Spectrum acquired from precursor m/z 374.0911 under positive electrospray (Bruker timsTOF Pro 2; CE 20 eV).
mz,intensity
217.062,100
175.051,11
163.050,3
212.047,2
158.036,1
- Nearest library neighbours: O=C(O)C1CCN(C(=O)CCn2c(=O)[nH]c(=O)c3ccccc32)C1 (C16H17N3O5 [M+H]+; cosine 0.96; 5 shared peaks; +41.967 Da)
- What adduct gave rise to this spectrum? [M+H]+
- Candidate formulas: C18H16ClN3O4 (+2.4 ppm), C19H14F3N3S (-6.0 ppm), C14H17F5NO3P (-7.5 ppm); 133 CHNOPSFCl formulas within 10 ppm
- Which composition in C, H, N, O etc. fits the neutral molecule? C18H16ClN3O4
- Precursor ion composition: C18H17ClN3O4+
- Structural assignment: c12ccccc1c(=O)[nH]n(CCC(=O)Nc1cc(Cl)ccc1OC)c2=O
